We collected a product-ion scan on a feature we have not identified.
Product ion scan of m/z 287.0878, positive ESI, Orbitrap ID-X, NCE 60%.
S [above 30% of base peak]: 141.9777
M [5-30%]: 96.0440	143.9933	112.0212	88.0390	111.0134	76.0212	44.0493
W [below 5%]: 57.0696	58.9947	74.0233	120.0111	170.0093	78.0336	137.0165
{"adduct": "[M+H]+", "formula": "C12H18N2O2S2", "smiles": "CC(C)(C)OC(=O)NCCSSc1ccccn1"}
